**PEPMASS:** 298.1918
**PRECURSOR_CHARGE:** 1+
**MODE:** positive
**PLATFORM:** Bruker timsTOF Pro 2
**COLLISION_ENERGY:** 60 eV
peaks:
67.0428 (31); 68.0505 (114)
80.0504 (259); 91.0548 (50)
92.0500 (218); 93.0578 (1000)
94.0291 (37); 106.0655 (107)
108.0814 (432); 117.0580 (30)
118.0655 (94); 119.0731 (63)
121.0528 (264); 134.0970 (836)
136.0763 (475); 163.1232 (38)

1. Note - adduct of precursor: [M+H]+
2. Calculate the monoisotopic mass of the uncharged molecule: 297.1841
3. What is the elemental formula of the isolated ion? C18H24N3O+
4. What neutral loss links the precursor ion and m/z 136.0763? C10H14N2
5. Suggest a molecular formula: C18H23N3O
6. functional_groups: amide, pyridine, piperidine
7. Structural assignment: CC(C)c1[nH]ccc1C(=O)N1CCCC(c2ccccn2)C1
